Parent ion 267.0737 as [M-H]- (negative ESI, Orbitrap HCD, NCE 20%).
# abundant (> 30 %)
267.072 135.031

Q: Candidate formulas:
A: C6H8F4N8 (+0.6 ppm), C10H12N4O5 (+0.8 ppm), C12H22Cl2S (-3.5 ppm); 13 CHNOPSFCl formulas within 5 ppm
Q: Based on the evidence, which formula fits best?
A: C10H12N4O5
Q: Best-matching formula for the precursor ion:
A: C10H11N4O5-
Q: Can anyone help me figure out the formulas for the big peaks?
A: 135.031 C5H3N4O-
Q: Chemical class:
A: Nucleosides, nucleotides, and analogues / Purine nucleosides
Q: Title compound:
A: inosine
Q: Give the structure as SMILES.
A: O=c1nc[nH]c2c1ncn2C1OC(CO)C(O)C1O
Q: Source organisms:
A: Homo sapiens, Fritillaria thunbergii, Escherichia coli, among others
